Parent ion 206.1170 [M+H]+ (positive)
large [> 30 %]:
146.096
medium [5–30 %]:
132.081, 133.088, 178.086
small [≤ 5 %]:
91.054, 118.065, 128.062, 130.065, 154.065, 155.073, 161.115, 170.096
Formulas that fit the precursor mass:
C7H16ClN5 (+1.5 ppm), C12H15NO2 (-2.7 ppm), C5H12FN7O (+4.8 ppm)
What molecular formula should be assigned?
C12H15NO2
Assigned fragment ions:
178.086 C10H12NO2+; 155.073 C11H9N+; 154.065 C11H8N+; 146.096 C10H12N+; 133.088 C9H11N+; 132.081 C9H10N+
Observed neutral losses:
C2H4 (ethylene) to 178.086, C2H4O2 (acetic acid) to 146.096
Which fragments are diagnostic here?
91.054 = benzyl/tropylium
Top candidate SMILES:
CN1CCCc2cc(CC(=O)O)ccc21
Instrument:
Orbitrap ID-X
Collision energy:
NCE 60%
